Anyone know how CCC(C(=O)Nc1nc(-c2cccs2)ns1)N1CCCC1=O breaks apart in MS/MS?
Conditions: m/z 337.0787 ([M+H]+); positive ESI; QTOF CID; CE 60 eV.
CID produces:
126.092,100%
98.098,15%
69.035,6%
141.979,5%
98.061,3%
110.007,3%
CCS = 178.0
